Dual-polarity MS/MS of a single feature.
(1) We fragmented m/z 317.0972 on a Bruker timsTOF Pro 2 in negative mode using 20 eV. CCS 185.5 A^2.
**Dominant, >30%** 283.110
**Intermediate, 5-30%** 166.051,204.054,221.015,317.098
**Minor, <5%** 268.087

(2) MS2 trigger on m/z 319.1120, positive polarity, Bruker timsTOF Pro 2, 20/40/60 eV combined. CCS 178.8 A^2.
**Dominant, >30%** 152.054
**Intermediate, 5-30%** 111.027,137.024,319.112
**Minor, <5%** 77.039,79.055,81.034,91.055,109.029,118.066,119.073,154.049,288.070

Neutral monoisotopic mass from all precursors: 318.1045 from 317.0972 as [M-H]-; 318.1047 from 319.1120 as [M+H]+.
{"formula": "C16H18N2O3S", "fragments": "from the [M+H]+ precursor, 288.070 C15H14NO3S+; 154.049 C7H8NO3+; 152.054 C8H10NS+; 137.024 C7H5O3+; 109.029 C6H5O2+", "smiles": "CN(Cc1nc2c(s1)CCCC2)C(=O)c1cc(O)cc(O)c1"}
